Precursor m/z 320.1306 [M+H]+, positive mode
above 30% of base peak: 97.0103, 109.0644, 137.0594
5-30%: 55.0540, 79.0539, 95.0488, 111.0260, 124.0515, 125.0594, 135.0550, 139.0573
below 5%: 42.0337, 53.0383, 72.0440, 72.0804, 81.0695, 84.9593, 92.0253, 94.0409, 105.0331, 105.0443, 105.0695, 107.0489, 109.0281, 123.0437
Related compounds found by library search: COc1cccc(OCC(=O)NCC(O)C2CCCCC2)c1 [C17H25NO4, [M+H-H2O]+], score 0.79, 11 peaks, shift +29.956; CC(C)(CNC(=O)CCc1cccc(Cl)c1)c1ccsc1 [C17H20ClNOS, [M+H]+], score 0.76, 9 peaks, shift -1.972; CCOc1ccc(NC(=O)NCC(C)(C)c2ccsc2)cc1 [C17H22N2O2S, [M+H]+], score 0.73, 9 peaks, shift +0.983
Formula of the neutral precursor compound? C17H21NO3S
Product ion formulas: 139.0573 C8H11S+, 137.0594 C8H9O2+, 125.0594 C7H9O2+, 124.0515 C7H8O2+, 111.0260 C6H7S+, 109.0644 C7H9O+, 95.0488 C6H7O+, 55.0540 C4H7+
Detected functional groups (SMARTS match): amide, methoxy, benzene ring, thiophene
What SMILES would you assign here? COc1ccc(OCC(=O)NCC(C)(C)c2ccsc2)cc1
MS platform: Orbitrap ID-X
Energy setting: NCE 60
